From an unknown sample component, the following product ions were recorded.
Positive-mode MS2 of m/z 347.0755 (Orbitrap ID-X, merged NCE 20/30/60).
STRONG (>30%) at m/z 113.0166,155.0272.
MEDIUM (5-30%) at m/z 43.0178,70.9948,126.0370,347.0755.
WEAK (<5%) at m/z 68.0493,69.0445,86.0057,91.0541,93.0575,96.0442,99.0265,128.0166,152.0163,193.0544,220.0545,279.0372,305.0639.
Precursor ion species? [M+H]+
Candidate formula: C14H14N6OS2
Best-matching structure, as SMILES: CC(=O)Nc1nc(CSc2nnc(-c3ccncc3)n2C)cs1
Name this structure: N-[4-({[4-methyl-5-(pyridin-4-yl)-4H-1,2,4-triazol-3-yl]sulfanyl}methyl)-1,3-thiazol-2-yl]acetamide
